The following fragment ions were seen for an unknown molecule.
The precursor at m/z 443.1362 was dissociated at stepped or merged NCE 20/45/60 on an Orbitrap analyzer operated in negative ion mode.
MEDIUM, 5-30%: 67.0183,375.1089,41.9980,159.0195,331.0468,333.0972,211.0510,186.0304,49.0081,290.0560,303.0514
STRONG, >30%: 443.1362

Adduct [M-H]- -> M = 443.1362 + 1.0073 = 444.1435 Da
5 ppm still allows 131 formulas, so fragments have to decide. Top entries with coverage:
C15H22FN8O5P 0.0 ppm, 100%
C24H20N4O5 +0.2 ppm, 100%
C22H22F2N4O2S +0.7 ppm, 100%
C14H18F2N10O5 +1.1 ppm, 100%
C17H20N10O3S -1.3 ppm, 100%
Parsimony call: C24H20N4O5 (+0.2 ppm, RDBE 17) beats C14H18F2N10O5, which covers the fragments equally but needs more heteroatom kinds.
Working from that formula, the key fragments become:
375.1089 C20H15N4O4-, loss of C4H4O
333.0972 C18H13N4O3-, loss of C6H6O2
331.0468 C17H7N4O4-, loss of C7H12O
211.0510 C12H7N2O2-, loss of C12H12N2O3
186.0304 C9H4N3O2-, loss of C15H15NO3
159.0195 C8H3N2O2-, loss of C16H16N2O3
67.0183 C4H3O-, loss of C20H16N4O4
49.0081 C4H-, loss of C20H18N4O5
41.9980 CNO-, loss of C23H19N3O4; cyanate
These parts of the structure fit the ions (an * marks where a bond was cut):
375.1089 *C(=O)Nc1cccc(-c2nc(-c3ccc4c(c3)N(CCC)C(=O)CO4)no2)c1
333.0972 *CCN1C(=O)COc2ccc(-c3noc(-c4cccc(N*)c4)n3)cc21
331.0468 *C(=O)Nc1cccc(-c2nc(-c3ccc4c(c3)N(*)C(=O)CO4)no2)c1
186.0304 *C(=O)Nc1cccc(-c2nc(*)no2)c1
The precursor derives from N-{3-[3-(3-OXO-4-PROPYL-3,4-DIHYDRO-2H-1,4-BENZOXAZIN-6-YL)-1,2,4-OXADIAZOL-5-YL]PHENYL}FURAN-2-CARBOXAMIDE (C24H20N4O5), SMILES CCCN1C(=O)COc2ccc(-c3noc(-c4cccc(NC(=O)c5ccco5)c4)n3)cc21.
Isomers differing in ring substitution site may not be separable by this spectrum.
